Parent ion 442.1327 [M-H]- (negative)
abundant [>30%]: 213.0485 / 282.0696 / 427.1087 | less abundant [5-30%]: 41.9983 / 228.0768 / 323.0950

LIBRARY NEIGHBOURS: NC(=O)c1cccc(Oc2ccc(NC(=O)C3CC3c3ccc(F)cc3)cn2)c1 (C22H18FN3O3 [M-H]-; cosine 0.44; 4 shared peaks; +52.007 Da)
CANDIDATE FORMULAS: C16H19F6N5O3 (+1.7 ppm), C22H20F3N5S (+1.9 ppm), C24H21N5O2S (-3.7 ppm); 113 CHNOPSFCl formulas within 5 ppm
FORMULA: C24H21N5O2S
PRECURSOR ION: C24H20N5O2S-
FRAGMENTS: 427.1087 C23H17N5O2S-; 228.0768 C12H10N3O2-; 213.0485 C12H9N2S-; 41.9983 CNO-
DIAGNOSTIC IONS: 41.9983 = cyanate
SMILES: c1(C(=O)Nc2c(C)n(C)n(-c3ccccc3)c2=O)cc2c(C)nn(-c3ccccc3)c2s1
INSTRUMENT: Orbitrap ID-X
COLLISION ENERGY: NCE 30%
